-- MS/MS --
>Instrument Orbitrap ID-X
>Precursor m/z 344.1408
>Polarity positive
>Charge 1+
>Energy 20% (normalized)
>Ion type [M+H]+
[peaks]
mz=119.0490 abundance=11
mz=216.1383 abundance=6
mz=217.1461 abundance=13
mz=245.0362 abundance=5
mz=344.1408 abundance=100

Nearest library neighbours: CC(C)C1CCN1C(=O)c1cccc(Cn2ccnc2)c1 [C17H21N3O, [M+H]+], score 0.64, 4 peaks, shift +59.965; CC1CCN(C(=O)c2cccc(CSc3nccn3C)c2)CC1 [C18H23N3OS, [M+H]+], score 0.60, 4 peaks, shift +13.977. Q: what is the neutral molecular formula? C20H22ClNO2. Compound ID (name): 2-chlorophenyl 3-[(2-methyl-1-piperidinyl)carbonyl]benzyl ether. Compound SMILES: C1CCCN(C(=O)c2cccc(COc3ccccc3Cl)c2)C1C.
